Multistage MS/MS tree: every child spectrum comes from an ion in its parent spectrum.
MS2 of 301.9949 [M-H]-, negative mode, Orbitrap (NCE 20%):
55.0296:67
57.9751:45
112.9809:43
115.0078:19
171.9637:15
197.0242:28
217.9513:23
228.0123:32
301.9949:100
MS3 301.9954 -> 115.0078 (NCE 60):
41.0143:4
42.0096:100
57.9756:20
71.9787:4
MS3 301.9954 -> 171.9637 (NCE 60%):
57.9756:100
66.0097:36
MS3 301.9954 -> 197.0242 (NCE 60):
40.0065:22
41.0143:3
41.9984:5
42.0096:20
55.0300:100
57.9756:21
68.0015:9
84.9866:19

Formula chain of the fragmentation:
C7H8N7OS3- -(C5H5N3OS2)-> C2H3N4S-
C7H8N7OS3- -(C3H6N4S)-> C4H2N3OS2-
Formula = C7H9N7OS3
Smiles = Cn1nnnc1SCC(=O)Nc1nnc(SC)s1
